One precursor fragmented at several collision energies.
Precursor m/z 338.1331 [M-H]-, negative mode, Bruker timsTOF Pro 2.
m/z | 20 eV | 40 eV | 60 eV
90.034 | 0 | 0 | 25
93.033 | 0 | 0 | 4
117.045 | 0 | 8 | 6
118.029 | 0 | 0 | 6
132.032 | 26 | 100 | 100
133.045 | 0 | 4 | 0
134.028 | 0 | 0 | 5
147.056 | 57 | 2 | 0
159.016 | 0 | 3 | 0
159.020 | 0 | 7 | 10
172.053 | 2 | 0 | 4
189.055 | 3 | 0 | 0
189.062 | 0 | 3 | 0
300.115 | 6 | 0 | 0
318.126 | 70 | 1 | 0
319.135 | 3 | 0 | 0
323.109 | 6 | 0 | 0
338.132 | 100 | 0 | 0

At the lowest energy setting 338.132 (C16H18F2N3O3-) is the base peak; at the highest, 132.032 (C7H4N2O-) is.
1. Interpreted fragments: 318.126 C16H17FN3O3-, 147.056 C8H7N2O-, 132.032 C7H4N2O-
2. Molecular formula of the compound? C16H19F2N3O3
3. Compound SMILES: COc1cccn2ncc(C(=O)NCC3(O)CCC(F)(F)CC3)c12
